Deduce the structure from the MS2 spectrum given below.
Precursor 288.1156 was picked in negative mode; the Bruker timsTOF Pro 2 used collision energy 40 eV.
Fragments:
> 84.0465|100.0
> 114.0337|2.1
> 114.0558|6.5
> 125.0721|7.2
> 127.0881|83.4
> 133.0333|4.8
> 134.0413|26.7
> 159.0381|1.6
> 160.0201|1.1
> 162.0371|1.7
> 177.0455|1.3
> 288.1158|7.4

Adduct [M-H]- -> M = 288.1156 + 1.0073 = 289.1229 Da
26 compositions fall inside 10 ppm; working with C15H16FN3O2 (+0.8 ppm; RDBE 9).
Formulas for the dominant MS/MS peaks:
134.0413 C8H5FN-, loss of C7H10N2O2
133.0333 C8H4FN-, loss of C7H11N2O2
127.0881 C6H11N2O-, loss of C9H4FNO
125.0721 C6H9N2O-, loss of C9H6FNO
84.0465 C4H6NO-, loss of C11H9FN2O
Structural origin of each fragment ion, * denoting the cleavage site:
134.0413 *c1c[nH]c2cccc(F)c12
133.0333 *c1c[nH]c2cccc(F)c12
127.0881 *N1CCC(C(=O)NC)C1
125.0721 *N1CCC(C(=O)NC)C1
Best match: CNC(=O)C1CCN(C(=O)c2c[nH]c3cccc(F)c23)C1 [C15H16FN3O2]
